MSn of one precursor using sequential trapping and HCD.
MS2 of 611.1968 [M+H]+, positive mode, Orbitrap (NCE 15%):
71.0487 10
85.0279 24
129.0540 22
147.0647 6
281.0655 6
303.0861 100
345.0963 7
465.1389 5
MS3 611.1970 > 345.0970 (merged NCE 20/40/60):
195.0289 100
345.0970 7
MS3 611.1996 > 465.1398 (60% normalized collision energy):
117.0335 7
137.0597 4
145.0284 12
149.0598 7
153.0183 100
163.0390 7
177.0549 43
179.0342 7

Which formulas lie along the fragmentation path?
C28H35O15+ -(C10H18O8)-> C18H17O7+
C28H35O15+ -(C6H10O4)-> C22H25O11+
Formula: C28H34O15
Class: Phenylpropanoids and polyketides > Flavonoids > Flavonoid glycosides
Np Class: Shikimates and Phenylpropanoids / Flavonoids
Smiles: COc1ccc(C2CC(=O)c3c(O)cc(OC4OC(COC5OC(C)C(O)C(O)C5O)C(O)C(O)C4O)cc3O2)cc1O
Name: hesperidin
Main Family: Rutaceae
